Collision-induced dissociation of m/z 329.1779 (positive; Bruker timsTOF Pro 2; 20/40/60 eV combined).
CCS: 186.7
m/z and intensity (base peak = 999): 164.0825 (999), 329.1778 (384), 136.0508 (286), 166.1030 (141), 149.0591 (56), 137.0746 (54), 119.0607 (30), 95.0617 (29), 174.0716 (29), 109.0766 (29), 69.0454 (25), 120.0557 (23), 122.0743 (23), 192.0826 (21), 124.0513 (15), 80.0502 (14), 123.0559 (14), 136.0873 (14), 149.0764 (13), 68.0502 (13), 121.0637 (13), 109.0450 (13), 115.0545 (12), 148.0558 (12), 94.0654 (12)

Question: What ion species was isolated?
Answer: [M+H]+
Question: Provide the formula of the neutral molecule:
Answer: C18H21FN4O
Question: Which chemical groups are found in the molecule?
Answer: urea, benzene ring, pyrazole, aryl fluoride
Question: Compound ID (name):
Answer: N-(3-cyclopropyl-1-methyl-1H-pyrazol-4-yl)-6-fluoro-8-methyl-1,2,3,4-tetrahydroisoquinoline-2-carboxamide
Question: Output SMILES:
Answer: Cc1cc(F)cc2c1CN(C(=O)Nc1cn(C)nc1C1CC1)CC2
